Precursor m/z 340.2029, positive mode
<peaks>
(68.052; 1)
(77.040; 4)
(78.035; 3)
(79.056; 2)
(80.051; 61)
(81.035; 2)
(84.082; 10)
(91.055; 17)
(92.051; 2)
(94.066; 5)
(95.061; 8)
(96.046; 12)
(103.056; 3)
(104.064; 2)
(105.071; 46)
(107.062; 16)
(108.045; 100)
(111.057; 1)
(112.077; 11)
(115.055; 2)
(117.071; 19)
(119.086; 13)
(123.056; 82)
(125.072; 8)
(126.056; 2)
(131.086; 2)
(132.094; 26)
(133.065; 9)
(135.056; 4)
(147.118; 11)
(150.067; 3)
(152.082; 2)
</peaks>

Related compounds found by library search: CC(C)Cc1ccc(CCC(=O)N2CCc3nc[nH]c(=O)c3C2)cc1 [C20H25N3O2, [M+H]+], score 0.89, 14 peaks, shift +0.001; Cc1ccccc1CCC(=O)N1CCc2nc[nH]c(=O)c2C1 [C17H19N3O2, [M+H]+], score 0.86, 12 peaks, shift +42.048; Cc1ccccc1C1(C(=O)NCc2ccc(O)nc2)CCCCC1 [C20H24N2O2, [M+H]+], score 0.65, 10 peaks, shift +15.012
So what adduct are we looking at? [M+H]+
State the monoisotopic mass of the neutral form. 339.1947
Empirical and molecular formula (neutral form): C20H25N3O2
Loss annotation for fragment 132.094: C10H14N3O2
Annotation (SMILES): CC(C)(C)c1ccc(CCC(=O)N2CCc3nc[nH]c(=O)c3C2)cc1
Which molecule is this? 6-[3-(4-tert-butylphenyl)propanoyl]-3H,4H,5H,6H,7H,8H-pyrido[4,3-d]pyrimidin-4-one
Which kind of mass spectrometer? Bruker timsTOF Pro 2
Energy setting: 60 eV
CCS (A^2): 178.4
